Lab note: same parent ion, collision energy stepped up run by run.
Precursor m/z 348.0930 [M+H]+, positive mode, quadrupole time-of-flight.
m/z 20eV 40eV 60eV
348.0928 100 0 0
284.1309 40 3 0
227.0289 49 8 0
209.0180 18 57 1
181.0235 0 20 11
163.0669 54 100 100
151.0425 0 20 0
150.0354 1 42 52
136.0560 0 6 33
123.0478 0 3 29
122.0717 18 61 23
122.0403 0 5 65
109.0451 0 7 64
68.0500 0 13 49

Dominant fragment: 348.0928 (C15H15FN5O2S+) at low energy, 163.0669 (C9H8FN2+) at high energy.
1. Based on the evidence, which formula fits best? C15H14FN5O2S
2. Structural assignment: O=S(=O)(Cc1nc(C2CC2)n[nH]1)c1nccn1-c1cccc(F)c1
